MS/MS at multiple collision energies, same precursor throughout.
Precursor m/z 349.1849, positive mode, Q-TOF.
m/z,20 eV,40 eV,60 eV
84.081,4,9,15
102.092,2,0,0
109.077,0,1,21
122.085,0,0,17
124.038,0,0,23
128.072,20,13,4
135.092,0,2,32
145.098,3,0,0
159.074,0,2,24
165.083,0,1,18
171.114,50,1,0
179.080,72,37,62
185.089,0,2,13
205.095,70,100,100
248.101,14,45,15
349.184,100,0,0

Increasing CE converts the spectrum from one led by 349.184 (C15H24F3N4O2+) to one led by 205.095 (C9H12F3N2+).
- By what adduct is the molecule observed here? [M+H]+
- Formula: C15H23F3N4O2
- SMILES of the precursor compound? Cc1nn(CC(F)(F)F)c(C)c1C(C)NC(=O)N1CCCC(O)C1
